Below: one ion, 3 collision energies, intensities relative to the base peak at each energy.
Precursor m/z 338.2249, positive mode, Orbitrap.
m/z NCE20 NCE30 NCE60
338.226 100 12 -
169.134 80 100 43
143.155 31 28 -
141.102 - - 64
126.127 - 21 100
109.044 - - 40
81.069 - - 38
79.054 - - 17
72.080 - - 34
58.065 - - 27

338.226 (C18H29FN3O2+) rules the low-energy spectrum, and 126.127 (C8H16N+) rules the high-energy one.
Adduct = [M+H]+
Fragments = 169.134 C9H17N2O+, 143.155 C8H19N2+, 141.102 C7H13N2O+, 126.127 C8H16N+, 109.044 C7H6F+, 81.069 C6H9+, 79.054 C6H7+, 72.080 C4H10N+
Formula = C18H28FN3O2
Smiles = CCN1CCCCC1CNC(=O)NCC(CO)c1ccc(F)cc1
